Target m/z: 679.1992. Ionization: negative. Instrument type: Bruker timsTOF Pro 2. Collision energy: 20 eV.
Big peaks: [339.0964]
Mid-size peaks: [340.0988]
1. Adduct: [2M-H]-
2. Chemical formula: C16H15F3N2O3
